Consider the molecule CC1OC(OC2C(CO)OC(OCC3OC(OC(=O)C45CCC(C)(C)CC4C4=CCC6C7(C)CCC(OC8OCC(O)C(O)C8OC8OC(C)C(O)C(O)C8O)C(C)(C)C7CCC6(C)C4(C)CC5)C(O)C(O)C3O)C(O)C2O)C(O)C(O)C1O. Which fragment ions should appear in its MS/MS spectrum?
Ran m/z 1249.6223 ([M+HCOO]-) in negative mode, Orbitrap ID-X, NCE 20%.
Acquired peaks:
101.0237 33 C4H5O3-
125.0236 17 C6H5O3-
143.0345 11 C6H7O4-
161.0445 63 C6H9O5-
163.0603 28 C6H11O5-
247.0812 33 C10H15O7-
323.0974 14 C12H19O10-
367.1230 16 C14H23O11-
469.1552 100 C18H29O14-
